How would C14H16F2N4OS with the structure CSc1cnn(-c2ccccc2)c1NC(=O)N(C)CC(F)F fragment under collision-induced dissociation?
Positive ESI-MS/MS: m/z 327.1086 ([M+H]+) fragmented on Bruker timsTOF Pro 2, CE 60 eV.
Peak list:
103.041 : 50
115.042 : 38
122.042 : 37
129.045 : 87
130.053 : 58
142.053 : 76
143.060 : 57
156.056 : 53
157.064 : 100
158.048 : 50
162.025 : 82
185.059 : 65
Collision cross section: 168.5
